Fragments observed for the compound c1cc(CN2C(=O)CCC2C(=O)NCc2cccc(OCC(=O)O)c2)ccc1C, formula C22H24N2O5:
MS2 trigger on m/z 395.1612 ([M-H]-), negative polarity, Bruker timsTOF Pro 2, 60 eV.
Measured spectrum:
m (5 to 30%): 164.072 [C9H10NO2-] / 150.056 [C8H8NO2-] / 109.041 [C5H5N2O-] / 93.035 [C6H5O-] | s (over 30%): 233.093 [C12H13N2O3-] / 231.114 [C13H15N2O2-] / 176.071 [C10H10NO2-] / 148.040 [C8H6NO2-] / 127.051 [C5H7N2O2-] / 122.061 [C7H8NO-] / 120.045 [C7H6NO-] / 112.040 [C5H6NO2-]
CCS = 190.4
